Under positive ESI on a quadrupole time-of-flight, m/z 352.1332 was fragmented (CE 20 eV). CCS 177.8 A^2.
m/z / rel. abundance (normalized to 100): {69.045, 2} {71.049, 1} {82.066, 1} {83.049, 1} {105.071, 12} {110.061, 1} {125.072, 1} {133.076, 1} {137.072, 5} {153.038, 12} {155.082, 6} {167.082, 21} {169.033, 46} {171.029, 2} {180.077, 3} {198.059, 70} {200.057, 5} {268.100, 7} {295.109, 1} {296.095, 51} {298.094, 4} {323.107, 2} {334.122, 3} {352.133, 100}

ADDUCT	[M+H]+
CANDIDATE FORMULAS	C16H21N3O4S (+1.8 ppm), C19H20F3NS (-2.7 ppm), C9H15F6N7O (+4.8 ppm), C12H25Cl2F2N3O2 (-9.3 ppm); 76 CHNOPSFCl formulas within 10 ppm
FORMULA	C16H21N3O4S
FRAGMENTS	268.100 C13H18NO3S+; 198.059 C9H12NO2S+; 169.033 C8H9O2S+; 167.082 C8H11N2O2+; 155.082 C7H11N2O2+; 153.038 C8H9OS+; 137.072 C7H9N2O+; 105.071 C8H9+
SMILES	Cc1noc(C2OCCC2CNS(=O)(=O)c2ccc(C)c(C)c2)n1
